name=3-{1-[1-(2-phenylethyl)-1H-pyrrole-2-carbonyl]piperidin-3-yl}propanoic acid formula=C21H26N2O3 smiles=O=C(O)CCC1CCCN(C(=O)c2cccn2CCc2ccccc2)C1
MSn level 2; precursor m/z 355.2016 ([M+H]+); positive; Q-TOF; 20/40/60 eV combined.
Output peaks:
Abundant, above 30% of base peak: 198.092 [C13H12NO+] 355.202 [C21H27N2O3+] 140.108 [C8H14NO+]
Less abundant, 5-30%: 105.071 [C8H9+] 96.082 [C6H10N+] 170.097 [C12H12N+] 131.050 180.081 [C13H10N+] 138.092 [C8H12NO+] 103.055 [C8H7+] 168.082 [C12H10N+] 95.086 [C7H11+]
Low abundance, below 5%: 79.055 [C6H7+] 166.088 [C9H12NO2+]
